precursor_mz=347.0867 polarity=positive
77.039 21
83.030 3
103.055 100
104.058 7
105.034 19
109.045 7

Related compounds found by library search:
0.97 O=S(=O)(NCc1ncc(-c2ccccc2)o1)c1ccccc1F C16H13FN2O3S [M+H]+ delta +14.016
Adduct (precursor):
[M+H]+
MolecularFormula:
C17H15FN2O3S
Give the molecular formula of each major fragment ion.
109.045 C7H6F+, 77.039 C6H5+
For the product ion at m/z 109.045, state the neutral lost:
C10H10N2O3S
Functional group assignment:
sulfonamide, benzene ring, aryl fluoride
Which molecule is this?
5-fluoro-2-methyl-N-[(5-phenyl-1,3-oxazol-2-yl)methyl]benzene-1-sulfonamide
Structure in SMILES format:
Cc1ccc(F)cc1S(=O)(=O)NCc1ncc(-c2ccccc2)o1
MS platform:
Bruker timsTOF Pro 2
CE:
60 eV
Collision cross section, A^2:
181.9
